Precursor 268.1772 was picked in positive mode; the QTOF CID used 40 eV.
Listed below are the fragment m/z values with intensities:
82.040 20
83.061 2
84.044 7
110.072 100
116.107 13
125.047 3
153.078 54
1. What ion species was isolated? [M+H]+
2. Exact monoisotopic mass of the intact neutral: 267.1695
3. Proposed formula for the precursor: C12H22N5O2+
4. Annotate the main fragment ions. 153.078 C6H9N4O+, 116.107 C6H14NO+, 110.072 C5H8N3+, 84.044 C4H6NO+, 82.040 C3H4N3+
5. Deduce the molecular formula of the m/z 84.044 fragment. C4H6NO+
6. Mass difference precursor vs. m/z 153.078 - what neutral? C6H13NO
7. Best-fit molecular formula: C12H21N5O2
8. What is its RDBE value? 5
9. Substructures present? urea, morpholine
10. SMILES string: CCn1cnnc1CNC(=O)N1CC(C)OCC1C
